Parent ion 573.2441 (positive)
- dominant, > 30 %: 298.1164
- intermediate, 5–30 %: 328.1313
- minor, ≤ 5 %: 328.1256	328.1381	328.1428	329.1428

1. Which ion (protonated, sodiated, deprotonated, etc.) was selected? [2M+Na]+
2. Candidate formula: C14H17N3O3
3. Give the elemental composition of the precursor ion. C28H34N6NaO6+
4. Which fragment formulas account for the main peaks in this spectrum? 298.1164 C14H17N3NaO3+
5. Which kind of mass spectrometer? Bruker timsTOF Pro 2
6. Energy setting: 20 eV
7. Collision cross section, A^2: 223.1
